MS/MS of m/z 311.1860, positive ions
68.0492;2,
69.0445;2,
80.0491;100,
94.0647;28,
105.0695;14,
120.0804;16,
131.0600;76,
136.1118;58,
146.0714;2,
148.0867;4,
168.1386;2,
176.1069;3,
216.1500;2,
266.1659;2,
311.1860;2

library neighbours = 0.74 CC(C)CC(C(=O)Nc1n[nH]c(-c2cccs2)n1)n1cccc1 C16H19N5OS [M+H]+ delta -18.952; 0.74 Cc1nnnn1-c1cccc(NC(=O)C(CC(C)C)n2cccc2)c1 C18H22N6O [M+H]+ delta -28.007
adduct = [M+H]+
neutral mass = 310.1794
formula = C18H22N4O
fragments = 148.0867 C8H10N3+; 136.1118 C9H14N+; 131.0600 C8H7N2+; 120.0804 C8H10N+; 105.0695 C8H9+; 94.0647 C6H8N+; 80.0491 C5H6N+
smiles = CC(C)CC(C(=O)NCc1nc2ccccc2[nH]1)n1cccc1
instrument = Orbitrap ID-X
collision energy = 45% (normalized)
